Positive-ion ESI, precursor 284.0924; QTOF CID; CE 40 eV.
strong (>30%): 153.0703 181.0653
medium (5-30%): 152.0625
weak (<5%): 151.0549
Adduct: [M+H]+
Formula: C16H13NO4
Fragments: 181.0653 C13H9O+; 153.0703 C12H9+; 152.0625 C12H8+; 151.0549 C12H7+
Smiles: O=C(O)CNC(=O)Cc1cc2c(ccc3ccccc32)o1
